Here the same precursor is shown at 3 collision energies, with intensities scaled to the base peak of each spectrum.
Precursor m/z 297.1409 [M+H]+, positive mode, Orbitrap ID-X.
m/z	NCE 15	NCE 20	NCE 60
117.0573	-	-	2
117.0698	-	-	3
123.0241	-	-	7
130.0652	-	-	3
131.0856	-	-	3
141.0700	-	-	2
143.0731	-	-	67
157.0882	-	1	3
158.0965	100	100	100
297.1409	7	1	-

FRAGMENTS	158.0965 C11H12N+; 143.0731 C10H9N+
FORMULA	C18H17FN2O
SMILES	Cc1[nH]c2ccccc2c1CCNC(=O)c1ccccc1F
